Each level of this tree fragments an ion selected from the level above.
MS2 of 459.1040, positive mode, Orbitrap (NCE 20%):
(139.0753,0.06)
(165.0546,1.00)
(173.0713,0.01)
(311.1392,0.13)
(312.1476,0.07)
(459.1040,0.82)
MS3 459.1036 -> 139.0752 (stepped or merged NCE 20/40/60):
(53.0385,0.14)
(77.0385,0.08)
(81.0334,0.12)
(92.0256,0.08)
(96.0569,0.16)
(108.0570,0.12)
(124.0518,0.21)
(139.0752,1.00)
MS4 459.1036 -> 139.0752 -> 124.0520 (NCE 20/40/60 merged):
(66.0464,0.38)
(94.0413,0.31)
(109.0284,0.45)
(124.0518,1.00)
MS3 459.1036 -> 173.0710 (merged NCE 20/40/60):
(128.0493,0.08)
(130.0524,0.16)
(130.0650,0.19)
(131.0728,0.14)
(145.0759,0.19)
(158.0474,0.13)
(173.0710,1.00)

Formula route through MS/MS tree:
C22H23N2O5S2+ -(C14H12N2O3S2)-> C8H11O2+ -(CH3)-> C7H8O2+
C22H23N2O5S2+ -(C12H14O4S2)-> C10H9N2O+
1. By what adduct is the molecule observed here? [M+H]+
2. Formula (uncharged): C22H22N2O5S2
3. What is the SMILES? COc1ccc(C(=O)Nc2ccc3c(c2)N(S(=O)(=O)c2cccs2)CCC3)c(OC)c1
